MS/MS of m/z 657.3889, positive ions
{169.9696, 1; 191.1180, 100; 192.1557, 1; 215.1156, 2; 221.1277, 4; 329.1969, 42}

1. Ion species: [2M+H]+
2. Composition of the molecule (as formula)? C18H24N4O2
3. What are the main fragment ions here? 329.1969 C18H25N4O2+; 221.1277 C12H17N2O2+; 191.1180 C11H15N2O+
4. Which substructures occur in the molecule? amide, pyridine, morpholine, pyrazole
5. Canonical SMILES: Cc1n[nH]c(C)c1C1COCCN1C(=O)c1cccc(C(C)C)n1
6. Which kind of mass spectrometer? Bruker timsTOF Pro 2
7. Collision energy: 40 eV
8. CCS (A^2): 250.2
